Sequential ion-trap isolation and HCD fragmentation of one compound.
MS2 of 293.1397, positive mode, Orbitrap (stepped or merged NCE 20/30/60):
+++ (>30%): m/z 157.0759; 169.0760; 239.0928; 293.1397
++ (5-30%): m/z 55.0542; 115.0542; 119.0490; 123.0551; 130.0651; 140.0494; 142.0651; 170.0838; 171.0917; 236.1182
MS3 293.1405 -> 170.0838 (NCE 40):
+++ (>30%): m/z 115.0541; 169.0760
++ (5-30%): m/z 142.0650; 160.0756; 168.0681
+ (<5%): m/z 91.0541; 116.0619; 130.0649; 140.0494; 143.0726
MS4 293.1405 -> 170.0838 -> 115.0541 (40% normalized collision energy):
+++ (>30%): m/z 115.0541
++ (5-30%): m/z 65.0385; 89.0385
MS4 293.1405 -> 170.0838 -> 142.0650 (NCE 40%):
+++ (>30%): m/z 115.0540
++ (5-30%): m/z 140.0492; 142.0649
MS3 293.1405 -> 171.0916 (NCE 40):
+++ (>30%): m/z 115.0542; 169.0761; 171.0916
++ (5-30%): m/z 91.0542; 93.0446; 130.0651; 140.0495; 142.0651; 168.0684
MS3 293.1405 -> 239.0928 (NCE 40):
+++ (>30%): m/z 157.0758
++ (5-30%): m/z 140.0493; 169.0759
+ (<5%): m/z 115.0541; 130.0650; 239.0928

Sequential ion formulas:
C17H17N4O+ -(C6H7N2O)-> C11H10N2+ -(CH2N)-> C10H8N+
C17H17N4O+ -(C6H6N2O)-> C11H11N2+
C17H17N4O+ -(C4H6)-> C13H11N4O+
1. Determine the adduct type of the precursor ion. [M+H-H2O]+
2. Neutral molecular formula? C17H18N4O2
3. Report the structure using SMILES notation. OC(c1ccccc1)c1cnn(Cc2nc(CC3CC3)no2)c1
